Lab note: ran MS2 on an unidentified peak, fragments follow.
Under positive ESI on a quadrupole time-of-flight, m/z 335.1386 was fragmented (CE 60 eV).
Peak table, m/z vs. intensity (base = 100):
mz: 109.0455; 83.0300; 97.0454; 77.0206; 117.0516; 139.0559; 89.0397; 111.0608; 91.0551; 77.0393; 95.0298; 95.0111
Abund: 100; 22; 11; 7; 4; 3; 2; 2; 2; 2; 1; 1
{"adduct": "[M+H]+", "neutral_mass": "334.1304", "precursor_ion": "C15H19F4N2O2+", "fragments": "139.0559 C8H8FO+, 117.0516 C6H7F2+, 77.0206 C3H3F2+", "formula": "C15H18F4N2O2", "rdbe": "6", "groups": "methoxy, urea, benzene ring, piperidine, trifluoromethyl, aryl fluoride", "smiles": "COc1ccc(F)cc1CNC(=O)N1CCCC(C(F)(F)F)C1"}
